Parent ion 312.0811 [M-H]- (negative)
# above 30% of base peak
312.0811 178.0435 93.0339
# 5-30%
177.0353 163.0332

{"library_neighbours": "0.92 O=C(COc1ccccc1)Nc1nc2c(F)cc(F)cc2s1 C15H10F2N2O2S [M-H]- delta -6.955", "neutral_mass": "313.0885", "formula": "C16H15N3O2S", "fragments": "163.0332 C8H7N2S-; 93.0339 C6H5O-", "smiles": "Cc1cc(C)c2sc(NC(=O)COc3ccccc3)nc2n1", "instrument": "Orbitrap ID-X", "collision_energy": "stepped or merged NCE 20/45"}
